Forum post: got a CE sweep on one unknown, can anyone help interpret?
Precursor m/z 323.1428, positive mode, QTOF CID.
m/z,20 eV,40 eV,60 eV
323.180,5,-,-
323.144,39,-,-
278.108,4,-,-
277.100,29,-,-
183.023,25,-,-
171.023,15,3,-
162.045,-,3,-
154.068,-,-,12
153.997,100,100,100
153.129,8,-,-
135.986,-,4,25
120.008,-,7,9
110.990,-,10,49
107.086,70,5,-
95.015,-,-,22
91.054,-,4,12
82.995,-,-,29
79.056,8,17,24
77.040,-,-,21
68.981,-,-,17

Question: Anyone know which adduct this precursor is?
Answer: [M+H]+
Question: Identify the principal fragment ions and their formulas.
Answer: 277.100 C14H17N2O2S+; 171.023 C6H7N2O2S+; 153.997 C6H4NO2S+; 135.986 C6H2NOS+; 110.990 C5H3OS+; 107.086 C8H11+; 91.054 C7H7+; 82.995 C4H3S+
Question: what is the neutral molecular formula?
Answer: C16H22N2O3S
Question: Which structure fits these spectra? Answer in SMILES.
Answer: CCOC1CC(NC(=O)c2cc(C(N)=O)cs2)C12CCCC2
